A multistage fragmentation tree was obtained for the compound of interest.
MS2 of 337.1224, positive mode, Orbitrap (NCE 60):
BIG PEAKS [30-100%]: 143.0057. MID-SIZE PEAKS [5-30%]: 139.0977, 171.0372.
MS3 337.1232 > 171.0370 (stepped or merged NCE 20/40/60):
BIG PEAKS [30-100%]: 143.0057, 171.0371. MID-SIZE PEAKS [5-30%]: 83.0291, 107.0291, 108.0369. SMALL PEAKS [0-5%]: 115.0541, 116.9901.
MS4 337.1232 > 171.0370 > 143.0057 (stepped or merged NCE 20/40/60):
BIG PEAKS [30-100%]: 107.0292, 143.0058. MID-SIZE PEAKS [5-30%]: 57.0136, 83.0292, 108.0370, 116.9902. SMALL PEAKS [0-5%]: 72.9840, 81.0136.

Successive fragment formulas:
C16H19ClFN4O+ -(C7H10N4O)-> C9H9ClF+ -(C2H4)-> C7H5ClF+
Adduct: [M+H]+
Formula: C16H18ClFN4O
Smiles: Cc1nnc(NC(=O)C(C)(C)c2ccc(Cl)cc2F)n1C1CC1
